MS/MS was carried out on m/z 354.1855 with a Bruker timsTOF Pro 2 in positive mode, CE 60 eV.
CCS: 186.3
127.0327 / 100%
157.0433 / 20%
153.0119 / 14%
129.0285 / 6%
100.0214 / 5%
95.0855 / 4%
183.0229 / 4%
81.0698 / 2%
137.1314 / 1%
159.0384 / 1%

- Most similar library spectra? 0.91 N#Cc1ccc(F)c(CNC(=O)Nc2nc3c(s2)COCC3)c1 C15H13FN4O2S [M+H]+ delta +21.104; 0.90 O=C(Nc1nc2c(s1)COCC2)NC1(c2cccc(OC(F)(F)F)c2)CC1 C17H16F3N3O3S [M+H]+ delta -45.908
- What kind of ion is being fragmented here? [M+H]+
- Predicted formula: C17H27N3O3S
- Label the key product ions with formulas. 157.0433 C6H9N2OS+; 153.0119 C6H5N2OS+; 127.0327 C5H7N2S+
- What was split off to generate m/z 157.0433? C11H19NO2
- What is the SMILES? CC1CC(C)(C)CC(CO)(NC(=O)Nc2nc3c(s2)COCC3)C1
- Best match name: 1-[1-(hydroxymethyl)-3,3,5-trimethylcyclohexyl]-3-{4H,6H,7H-pyrano[4,3-d][1,3]thiazol-2-yl}urea
